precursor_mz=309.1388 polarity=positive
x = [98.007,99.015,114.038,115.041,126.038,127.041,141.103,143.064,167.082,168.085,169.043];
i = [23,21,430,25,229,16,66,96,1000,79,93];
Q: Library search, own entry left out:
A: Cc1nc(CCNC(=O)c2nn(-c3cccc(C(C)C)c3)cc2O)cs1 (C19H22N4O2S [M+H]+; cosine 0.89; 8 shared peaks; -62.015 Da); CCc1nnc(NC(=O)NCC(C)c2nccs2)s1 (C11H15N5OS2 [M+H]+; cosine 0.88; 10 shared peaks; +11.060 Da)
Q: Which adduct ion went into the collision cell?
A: [M+H]+
Q: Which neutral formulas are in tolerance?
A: C14H20N4O2S (+2.7 ppm), C9H20F4N4OS (+6.9 ppm), C11H21F5N2S (-9.9 ppm); 35 CHNOPSFCl formulas within 10 ppm
Q: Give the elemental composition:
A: C14H20N4O2S
Q: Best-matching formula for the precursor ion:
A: C14H21N4O2S+
Q: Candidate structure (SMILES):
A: CC(CNC(=O)Nc1cc(C(C)(C)C)on1)c1nccs1
Q: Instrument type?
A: Bruker timsTOF Pro 2
Q: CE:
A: 40 eV
Q: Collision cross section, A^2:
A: 178.6
